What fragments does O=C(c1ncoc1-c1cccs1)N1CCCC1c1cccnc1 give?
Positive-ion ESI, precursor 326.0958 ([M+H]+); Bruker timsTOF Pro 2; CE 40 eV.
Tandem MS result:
<peaks>
> 115.054 (0.06)
> 117.057 (0.14)
> 122.006 (0.64)
> 130.065 (0.17)
> 132.081 (0.26)
> 150.001 (0.44)
> 177.996 (1.00)
> 179.993 (0.06)
</peaks>
CCS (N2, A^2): 178.9
